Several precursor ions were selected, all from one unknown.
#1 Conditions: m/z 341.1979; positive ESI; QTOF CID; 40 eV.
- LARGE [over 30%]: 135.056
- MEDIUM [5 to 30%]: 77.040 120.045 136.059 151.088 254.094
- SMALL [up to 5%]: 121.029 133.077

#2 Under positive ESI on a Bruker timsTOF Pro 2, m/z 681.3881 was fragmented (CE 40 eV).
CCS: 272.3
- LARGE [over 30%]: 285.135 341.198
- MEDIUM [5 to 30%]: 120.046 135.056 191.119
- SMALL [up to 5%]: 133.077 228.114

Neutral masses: 340.1906 from 341.1979 as [M+H]+, 340.1904 from 681.3881 as [2M+H]+.
Provide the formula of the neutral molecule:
C19H24N4O2
Which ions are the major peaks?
from the [2M+H]+ precursor, 341.198 C19H25N4O2+; 285.135 C15H17N4O2+; 191.119 C11H15N2O+; 135.056 C7H7N2O+; 120.046 C7H6NO+
Proposed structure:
C(=O)(NC)c1ccc(NC(=O)c2cc(C3CC3)n(C(C)(C)C)n2)cc1
